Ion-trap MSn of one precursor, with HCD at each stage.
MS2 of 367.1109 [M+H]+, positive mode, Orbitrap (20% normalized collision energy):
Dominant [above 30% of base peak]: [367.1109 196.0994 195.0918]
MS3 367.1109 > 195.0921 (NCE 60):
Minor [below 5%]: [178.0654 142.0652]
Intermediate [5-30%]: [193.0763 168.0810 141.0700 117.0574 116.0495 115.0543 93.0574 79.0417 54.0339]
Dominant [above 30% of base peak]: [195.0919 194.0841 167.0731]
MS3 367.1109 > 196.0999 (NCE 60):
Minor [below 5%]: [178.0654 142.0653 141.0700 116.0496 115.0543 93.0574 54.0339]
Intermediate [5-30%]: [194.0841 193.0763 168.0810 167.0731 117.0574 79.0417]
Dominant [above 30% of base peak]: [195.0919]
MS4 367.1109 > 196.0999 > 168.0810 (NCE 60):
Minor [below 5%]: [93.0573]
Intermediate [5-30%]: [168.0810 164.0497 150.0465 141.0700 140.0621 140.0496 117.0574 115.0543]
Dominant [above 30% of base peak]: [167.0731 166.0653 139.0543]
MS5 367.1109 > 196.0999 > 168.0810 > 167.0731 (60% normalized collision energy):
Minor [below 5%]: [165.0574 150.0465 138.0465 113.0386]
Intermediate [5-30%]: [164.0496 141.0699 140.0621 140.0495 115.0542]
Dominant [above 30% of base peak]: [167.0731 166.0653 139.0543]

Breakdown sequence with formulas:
C20H19N2O3S+ -(C7H8O3S)-> C13H11N2+
{"formula": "C20H18N2O3S", "smiles": "COc1ccc(S(=O)(=O)Nc2ccccc2C=Cc2ccncc2)cc1"}
